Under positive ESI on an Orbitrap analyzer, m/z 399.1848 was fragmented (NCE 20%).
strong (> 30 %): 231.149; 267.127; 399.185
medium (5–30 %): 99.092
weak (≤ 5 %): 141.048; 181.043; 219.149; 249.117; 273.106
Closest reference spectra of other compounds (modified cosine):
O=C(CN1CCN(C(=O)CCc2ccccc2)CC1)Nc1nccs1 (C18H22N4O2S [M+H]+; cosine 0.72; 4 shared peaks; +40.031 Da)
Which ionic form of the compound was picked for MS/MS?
[M+H]+
What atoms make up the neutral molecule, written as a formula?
C21H26N4O2S
Peak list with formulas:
267.127 C12H19N4OS+, 231.149 C14H19N2O+, 181.043 C8H9N2OS+, 141.048 C6H9N2S+, 99.092 C5H11N2+
functional_groups:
amide; tertiary amine; benzene ring; piperazine; thiazole
Connectivity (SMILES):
Cc1ccc(CC(=O)N2CCN(CC(=O)Nc3nc4c(s3)CCC4)CC2)cc1
